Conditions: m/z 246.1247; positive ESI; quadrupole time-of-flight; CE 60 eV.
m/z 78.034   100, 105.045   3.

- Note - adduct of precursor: [M+H]+
- Monoisotopic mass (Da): 245.1164
- Possible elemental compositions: C10H16FN3O3 (-0.6 ppm), C13H15N3O2 (+4.1 ppm), C7H17F2N3O4 (-5.3 ppm), C10H19N3O2S (-9.7 ppm); 11 CHNOPSFCl formulas within 10 ppm
- Write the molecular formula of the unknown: C13H15N3O2
- What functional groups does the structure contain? amide, pyridine, pyrimidine
- Annotation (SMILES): CCC(C)NC(=O)c1cnc2ccccn2c1=O
- Exam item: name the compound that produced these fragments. N-(butan-2-yl)-4-oxo-4H-pyrido[1,2-a]pyrimidine-3-carboxamide
